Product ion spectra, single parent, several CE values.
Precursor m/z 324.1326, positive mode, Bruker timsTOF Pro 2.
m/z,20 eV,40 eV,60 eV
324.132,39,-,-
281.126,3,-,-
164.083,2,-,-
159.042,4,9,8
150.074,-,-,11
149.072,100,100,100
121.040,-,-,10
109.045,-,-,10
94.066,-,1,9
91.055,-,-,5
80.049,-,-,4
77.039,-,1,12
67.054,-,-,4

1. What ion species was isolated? [M+H]+
2. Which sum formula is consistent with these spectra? C16H16F3N3O
3. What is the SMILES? O=C(NCc1ccc(C(F)(F)F)cc1)c1[nH]nc2c1CCCC2
